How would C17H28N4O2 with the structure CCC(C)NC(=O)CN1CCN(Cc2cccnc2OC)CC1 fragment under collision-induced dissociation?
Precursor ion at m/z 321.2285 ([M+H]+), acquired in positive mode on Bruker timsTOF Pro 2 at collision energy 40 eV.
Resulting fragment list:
(65.0390, 2)[C5H5+] (84.0682, 2)[C4H8N2+] (92.0496, 100)[C6H6N+]
(94.0652, 17)[C6H8N+] (97.0761, 14)[C5H9N2+] (98.0838, 6)[C5H10N2+]
(99.0916, 3)[C5H11N2+] (122.0603, 79)[C7H8NO+] (220.1445, 8)[C12H18N3O+]
